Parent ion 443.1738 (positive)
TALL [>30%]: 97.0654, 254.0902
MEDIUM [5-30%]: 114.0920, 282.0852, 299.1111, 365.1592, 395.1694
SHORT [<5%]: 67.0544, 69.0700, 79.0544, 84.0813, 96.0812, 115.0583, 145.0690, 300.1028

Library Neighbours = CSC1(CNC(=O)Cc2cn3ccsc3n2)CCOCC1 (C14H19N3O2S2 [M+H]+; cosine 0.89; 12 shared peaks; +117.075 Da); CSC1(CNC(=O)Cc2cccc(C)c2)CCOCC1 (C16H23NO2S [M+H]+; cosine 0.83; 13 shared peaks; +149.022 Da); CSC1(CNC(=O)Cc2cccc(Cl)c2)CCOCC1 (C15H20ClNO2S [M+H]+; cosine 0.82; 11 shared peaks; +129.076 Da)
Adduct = [M+H]+
Formula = C20H25F3N4O2S
Smiles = CSC1(CNC(=O)Cc2c(C)nn(-c3ccc(C(F)(F)F)cn3)c2C)CCOCC1
Instrument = Bruker timsTOF Pro 2
Collision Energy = 40 eV
Ccs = 211.3
